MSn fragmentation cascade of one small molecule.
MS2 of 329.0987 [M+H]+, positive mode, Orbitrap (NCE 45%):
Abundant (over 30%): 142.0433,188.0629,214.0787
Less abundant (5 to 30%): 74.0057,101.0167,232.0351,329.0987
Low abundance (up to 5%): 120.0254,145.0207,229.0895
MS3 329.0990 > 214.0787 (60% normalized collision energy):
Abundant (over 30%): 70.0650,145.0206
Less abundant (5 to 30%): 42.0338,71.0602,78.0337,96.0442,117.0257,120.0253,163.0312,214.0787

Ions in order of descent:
C12H15F2N6OS+ -(C3H5N3S)-> C9H10F2N3O+
1. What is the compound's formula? C12H14F2N6OS
2. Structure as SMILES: Cc1nsc(N2CCN(c3nc(C(F)F)cc(=O)[nH]3)CC2)n1
3. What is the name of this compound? 6-(difluoromethyl)-2-[4-(3-methyl-1,2,4-thiadiazol-5-yl)piperazin-1-yl]-3,4-dihydropyrimidin-4-one
